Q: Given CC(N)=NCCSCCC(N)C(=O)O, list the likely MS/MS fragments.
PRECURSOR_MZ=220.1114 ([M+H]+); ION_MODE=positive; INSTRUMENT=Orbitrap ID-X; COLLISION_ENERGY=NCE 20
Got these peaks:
59.0602:6 88.0213:13 134.0269:100 175.0901:7 220.1120:22
